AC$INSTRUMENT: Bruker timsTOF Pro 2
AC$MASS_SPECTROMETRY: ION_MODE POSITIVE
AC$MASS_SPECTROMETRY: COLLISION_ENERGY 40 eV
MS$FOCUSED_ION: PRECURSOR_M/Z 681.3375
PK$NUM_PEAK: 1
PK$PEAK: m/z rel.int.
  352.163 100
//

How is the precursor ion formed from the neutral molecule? [2M+Na]+
What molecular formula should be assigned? C18H23N3O3
Give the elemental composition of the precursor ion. C36H46N6NaO6+
Fragment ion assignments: 352.163 C18H23N3NaO3+
Double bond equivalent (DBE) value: 9
